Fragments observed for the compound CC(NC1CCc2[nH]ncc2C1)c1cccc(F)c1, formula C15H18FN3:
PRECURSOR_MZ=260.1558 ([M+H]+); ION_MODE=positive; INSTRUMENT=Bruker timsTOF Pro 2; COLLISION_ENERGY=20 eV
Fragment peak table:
high, 30-100%: 121.077 [C7H9N2+] / 123.061 [C8H8F+] / 138.103 [C7H12N3+]
mid, 5-30%: 103.055 [C8H7+] / 260.156 [C15H19FN3+]
